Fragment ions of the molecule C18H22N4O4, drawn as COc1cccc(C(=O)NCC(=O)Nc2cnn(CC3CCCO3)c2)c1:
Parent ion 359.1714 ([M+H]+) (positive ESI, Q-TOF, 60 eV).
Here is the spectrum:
Mass | I | label
107.0494 | 999 | C7H7O+
135.0446 | 862 | C8H7O2+
77.0386 | 860 | C6H5+
92.0259 | 461 | C4H2N3+
79.0545 | 82 | C6H7+
84.0555 | 40 | C3H6N3+
168.1145 | 31 | C8H14N3O+
96.0558 | 29 | C4H6N3+
67.0544 | 25 | C5H7+
85.0649 | 22 | C5H9O+
